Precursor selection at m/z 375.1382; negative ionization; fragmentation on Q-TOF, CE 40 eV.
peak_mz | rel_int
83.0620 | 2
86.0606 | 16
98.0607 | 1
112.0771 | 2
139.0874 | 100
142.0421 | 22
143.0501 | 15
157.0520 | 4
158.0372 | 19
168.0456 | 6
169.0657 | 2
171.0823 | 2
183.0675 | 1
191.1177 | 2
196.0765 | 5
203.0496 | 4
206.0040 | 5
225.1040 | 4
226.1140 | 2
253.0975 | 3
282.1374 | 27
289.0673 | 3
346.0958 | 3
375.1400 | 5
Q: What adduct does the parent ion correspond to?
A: [M-H]-
Q: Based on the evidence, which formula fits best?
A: C19H24N2O4S
Q: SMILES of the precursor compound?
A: CCOc1ccc(S(=O)(=O)NC2CCN(C(=O)CC)C2)c2ccccc12
